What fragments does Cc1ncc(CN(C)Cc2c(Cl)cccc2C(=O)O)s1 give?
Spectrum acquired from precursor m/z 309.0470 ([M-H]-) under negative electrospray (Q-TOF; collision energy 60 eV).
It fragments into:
96.9980|71 [C4H3NS-],
125.0091|16,
125.0151|100
Ion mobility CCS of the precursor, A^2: 184.2
